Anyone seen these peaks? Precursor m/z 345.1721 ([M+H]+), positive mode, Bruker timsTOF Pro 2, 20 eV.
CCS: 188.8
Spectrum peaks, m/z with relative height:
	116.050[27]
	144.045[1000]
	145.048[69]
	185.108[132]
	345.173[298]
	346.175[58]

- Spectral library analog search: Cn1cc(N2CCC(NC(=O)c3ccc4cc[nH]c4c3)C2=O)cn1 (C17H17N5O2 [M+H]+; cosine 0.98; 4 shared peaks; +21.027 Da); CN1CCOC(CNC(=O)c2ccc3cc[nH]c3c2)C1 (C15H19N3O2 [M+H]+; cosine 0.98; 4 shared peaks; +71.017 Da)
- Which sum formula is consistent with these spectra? C21H20N4O
- Main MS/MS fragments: 185.108 C12H13N2+; 144.045 C9H6NO+
- What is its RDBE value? 14
- Connectivity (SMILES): N#Cc1ccc(N2CCC(NC(=O)c3cccc4cc[nH]c34)CC2)cc1
